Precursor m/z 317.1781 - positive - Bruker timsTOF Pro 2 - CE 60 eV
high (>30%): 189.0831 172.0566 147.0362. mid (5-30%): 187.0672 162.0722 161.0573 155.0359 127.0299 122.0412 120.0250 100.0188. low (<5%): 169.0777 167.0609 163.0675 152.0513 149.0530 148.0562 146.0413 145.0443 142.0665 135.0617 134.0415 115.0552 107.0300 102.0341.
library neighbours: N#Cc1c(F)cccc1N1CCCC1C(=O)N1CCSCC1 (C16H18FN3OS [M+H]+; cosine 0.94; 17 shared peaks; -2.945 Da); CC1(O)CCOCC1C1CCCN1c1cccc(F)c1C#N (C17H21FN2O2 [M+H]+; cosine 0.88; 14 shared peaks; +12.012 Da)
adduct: [M+H]+
candidate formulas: C17H21FN4O (+2.8 ppm), C16H26ClFN2O (-3.0 ppm), C17H29FS2 (+4.3 ppm), C18H30Cl2 (-5.2 ppm), C16H25FO5 (+7.0 ppm); 24 CHNOPSFCl formulas within 10 ppm
formula: C17H21FN4O
fragments: 189.0831 C11H10FN2+, 187.0672 C11H8FN2+, 172.0566 C11H7FN+, 162.0722 C10H9FN+, 147.0362 C8H4FN2+, 145.0443 C10H6F+, 122.0412 C7H5FN+, 120.0250 C7H3FN+
rdbe: 9
smiles: c1(N2CCCC2C(=O)N2CCN(C)CC2)cccc(F)c1C#N
